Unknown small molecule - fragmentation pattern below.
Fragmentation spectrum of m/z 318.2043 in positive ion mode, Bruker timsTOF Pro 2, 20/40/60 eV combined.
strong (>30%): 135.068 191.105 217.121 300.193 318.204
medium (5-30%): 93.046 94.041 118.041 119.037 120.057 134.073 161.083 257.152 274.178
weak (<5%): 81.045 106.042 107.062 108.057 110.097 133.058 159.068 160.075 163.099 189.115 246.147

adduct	[M+H]+
formula	C15H23N7O
name	1-cyclopropyl-2-(4-{3-ethyl-3H-[1,2,3]triazolo[4,5-d]pyrimidin-7-yl}piperazin-1-yl)ethan-1-ol
smiles	CCn1nnc2c(N3CCN(CC(O)C4CC4)CC3)ncnc21
